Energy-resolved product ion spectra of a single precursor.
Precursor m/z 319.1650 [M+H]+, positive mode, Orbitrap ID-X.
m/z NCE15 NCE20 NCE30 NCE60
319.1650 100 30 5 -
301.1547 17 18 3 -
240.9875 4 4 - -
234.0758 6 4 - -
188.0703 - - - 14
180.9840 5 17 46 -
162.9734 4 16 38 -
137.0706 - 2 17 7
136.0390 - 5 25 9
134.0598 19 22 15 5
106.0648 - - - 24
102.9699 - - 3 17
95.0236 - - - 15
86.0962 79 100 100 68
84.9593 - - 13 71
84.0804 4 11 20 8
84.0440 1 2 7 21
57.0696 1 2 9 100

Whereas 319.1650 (C17H23N2O4+) is the most intense fragment under gentle conditions, 57.0696 (C4H9+) prevails under harsh ones.
1. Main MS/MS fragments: 301.1547 C17H21N2O3+, 188.0703 C11H10NO2+, 137.0706 C7H9N2O+, 136.0390 C7H6NO2+, 134.0598 C8H8NO+, 106.0648 C7H8N+, 95.0236 C4H3N2O+, 86.0962 C5H12N+
2. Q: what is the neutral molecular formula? C17H22N2O4
3. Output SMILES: Cc1ccc(NC(=O)C2CC(=O)N(CC(C)C)C2)cc1C(=O)O
